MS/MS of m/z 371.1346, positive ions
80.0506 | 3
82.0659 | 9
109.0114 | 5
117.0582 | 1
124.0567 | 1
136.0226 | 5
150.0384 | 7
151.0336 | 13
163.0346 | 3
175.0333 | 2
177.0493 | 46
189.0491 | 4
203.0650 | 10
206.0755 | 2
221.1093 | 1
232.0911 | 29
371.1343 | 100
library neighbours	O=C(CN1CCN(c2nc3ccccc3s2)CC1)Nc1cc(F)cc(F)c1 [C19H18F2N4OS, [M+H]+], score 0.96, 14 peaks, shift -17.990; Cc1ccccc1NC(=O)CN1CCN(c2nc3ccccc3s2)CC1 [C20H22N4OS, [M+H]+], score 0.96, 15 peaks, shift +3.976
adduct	[M+H]+
formula	C19H19FN4OS
smiles	O=C(CN1CCN(c2nc3ccccc3s2)CC1)Nc1ccc(F)cc1
instrument	Bruker timsTOF Pro 2
collision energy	stepped 20/40/60 eV
ccs	191.1
